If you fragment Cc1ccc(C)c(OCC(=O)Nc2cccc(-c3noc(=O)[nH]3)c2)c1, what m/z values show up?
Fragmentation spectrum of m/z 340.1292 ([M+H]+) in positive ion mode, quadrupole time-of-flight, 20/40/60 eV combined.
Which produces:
Peak m/z | 135.0804 | 105.0702 | 146.0718 | 77.0386 | 79.0540 | 107.0488 | 103.0534 | 122.0736 | 107.0860 | 190.0630 | 134.0733 | 174.0667 | 91.0549 | 159.0583
Intensity | 999 | 572 | 370 | 256 | 179 | 156 | 132 | 113 | 99 | 88 | 77 | 75 | 66 | 54
label | C9H11O+ | C8H9+ | - | C6H5+ | C6H7+ | C7H7O+ | C8H7+ | - | C8H11+ | C9H8N3O2+ | C7H8N3+ | C9H8N3O+ | C7H7+ | -
CCS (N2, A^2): 198.2
